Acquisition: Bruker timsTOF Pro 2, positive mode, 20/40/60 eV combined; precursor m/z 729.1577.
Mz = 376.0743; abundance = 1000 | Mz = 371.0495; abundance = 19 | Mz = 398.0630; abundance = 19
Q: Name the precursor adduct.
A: [2M+Na]+
Q: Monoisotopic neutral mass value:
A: 353.0846
Q: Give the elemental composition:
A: C15H16FN3O4S
